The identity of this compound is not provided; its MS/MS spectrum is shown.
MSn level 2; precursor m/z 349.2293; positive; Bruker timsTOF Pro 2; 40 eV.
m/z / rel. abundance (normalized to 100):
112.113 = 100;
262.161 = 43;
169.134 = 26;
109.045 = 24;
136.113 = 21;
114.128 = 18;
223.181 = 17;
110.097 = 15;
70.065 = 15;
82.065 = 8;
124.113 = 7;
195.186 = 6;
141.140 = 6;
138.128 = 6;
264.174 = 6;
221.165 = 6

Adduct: [M+H]+
Neutral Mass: 348.2213
Precursor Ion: C20H30FN2O2+
Fragments: 262.161 C16H21FNO+, 169.134 C9H17N2O+, 114.128 C7H16N+, 112.113 C7H14N+, 110.097 C7H12N+, 109.045 C7H6F+, 82.065 C5H8N+, 70.065 C4H8N+
Diagnostic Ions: 109.045 = fluorobenzyl
Formula: C20H29FN2O2
Rdbe: 7
Groups: lactam, tertiary amine, benzene ring, piperidine, aryl fluoride
Smiles: C1(OCc2ccccc2F)CCN(C2CCCN(C(C)C)C2=O)CC1
